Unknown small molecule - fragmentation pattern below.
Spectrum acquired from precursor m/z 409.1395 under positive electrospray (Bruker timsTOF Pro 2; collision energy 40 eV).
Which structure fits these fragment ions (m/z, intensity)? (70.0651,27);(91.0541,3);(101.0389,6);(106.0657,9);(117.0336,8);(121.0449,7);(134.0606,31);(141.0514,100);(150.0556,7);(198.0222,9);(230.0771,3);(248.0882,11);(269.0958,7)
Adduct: [M+H]+
Formula: C20H22F2N2O3S
Smiles: Cc1ccc(S(=O)(=O)N2CCCC2)cc1C(=O)NC(C)c1ccc(F)c(F)c1
